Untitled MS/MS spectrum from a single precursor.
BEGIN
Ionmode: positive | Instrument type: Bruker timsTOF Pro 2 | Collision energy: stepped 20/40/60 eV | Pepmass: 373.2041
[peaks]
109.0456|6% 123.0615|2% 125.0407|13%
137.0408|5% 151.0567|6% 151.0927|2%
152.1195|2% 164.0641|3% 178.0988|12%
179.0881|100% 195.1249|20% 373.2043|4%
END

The [M+H]+ assignment implies a neutral mass of 373.2041 - 1.0073 = 372.1968 Da.
Accurate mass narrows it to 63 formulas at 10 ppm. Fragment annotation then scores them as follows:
C17H26F2N4O3 -1.3 ppm, 100%
C20H25FN4O2 +1.8 ppm, 100%
C15H26ClFN8 +4.1 ppm, 100%
Tie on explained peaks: C20H25FN4O2 vs C17H26F2N4O3. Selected C20H25FN4O2 at +1.8 ppm, RDBE 10.
Assigned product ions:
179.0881 C11H12FO+, loss of C9H14N4O
151.0567 C9H8FO+, loss of C11H18N4O
137.0408 C8H6FO+, loss of C12H20N4O
125.0407 C7H6FO+, loss of C13H20N4O
109.0456 C7H6F+, loss of C13H20N4O2; fluorobenzyl
Hence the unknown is CC1(C)CC(NC(=O)N2CCC(c3cn[nH]c3)CC2)c2ccc(F)cc2O1, corresponding to C20H25FN4O2.
This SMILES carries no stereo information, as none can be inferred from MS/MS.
